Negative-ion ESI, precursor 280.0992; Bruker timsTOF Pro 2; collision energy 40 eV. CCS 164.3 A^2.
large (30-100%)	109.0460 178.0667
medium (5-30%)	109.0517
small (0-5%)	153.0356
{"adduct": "[M-H]-", "formula": "C14H16FNO4", "smiles": "Cc1cc(C(=O)N2CCOCC2CC(=O)O)ccc1F"}
